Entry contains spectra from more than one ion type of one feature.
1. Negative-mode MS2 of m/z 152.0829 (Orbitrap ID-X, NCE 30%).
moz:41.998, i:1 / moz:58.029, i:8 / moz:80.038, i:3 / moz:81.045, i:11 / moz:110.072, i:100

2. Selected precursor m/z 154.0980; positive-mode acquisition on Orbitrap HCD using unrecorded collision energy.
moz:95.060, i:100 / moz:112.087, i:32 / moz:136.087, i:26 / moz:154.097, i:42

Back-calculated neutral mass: 153.0902 from 152.0829 as [M-H]-, 153.0907 from 154.0980 as [M+H]+.
1. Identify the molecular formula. C7H11N3O
2. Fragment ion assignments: from the [M+H]+ precursor, 136.087 C7H10N3+, 112.087 C5H10N3+, 95.060 C5H7N2+
3. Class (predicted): Carboxylic acid derivatives
4. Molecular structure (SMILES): CC(=O)NCCc1cnc[nH]1
5. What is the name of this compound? N-Acetylhistamine
6. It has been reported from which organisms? Spinacia oleracea, Caenorhabditis elegans
